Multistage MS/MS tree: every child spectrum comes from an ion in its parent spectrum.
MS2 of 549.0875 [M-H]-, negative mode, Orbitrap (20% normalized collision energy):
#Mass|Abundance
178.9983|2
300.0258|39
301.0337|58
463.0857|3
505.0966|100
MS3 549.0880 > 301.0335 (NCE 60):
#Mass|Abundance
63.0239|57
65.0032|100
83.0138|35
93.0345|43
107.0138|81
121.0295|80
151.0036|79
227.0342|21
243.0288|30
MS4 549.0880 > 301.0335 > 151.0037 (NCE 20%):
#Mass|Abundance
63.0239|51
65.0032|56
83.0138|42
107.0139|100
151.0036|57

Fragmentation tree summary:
C24H21O15- -(C9H12O8)-> C15H9O7- -(C8H6O3)-> C7H3O4-
1. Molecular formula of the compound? C24H22O15
2. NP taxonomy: Shikimates and Phenylpropanoids > Flavonoids
3. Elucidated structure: O=C(O)CC(=O)OCC1OC(Oc2c(-c3ccc(O)c(O)c3)oc3cc(O)cc(O)c3c2=O)C(O)C(O)C1O
4. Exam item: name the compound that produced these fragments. Quercetin 3-O-malonylglucoside
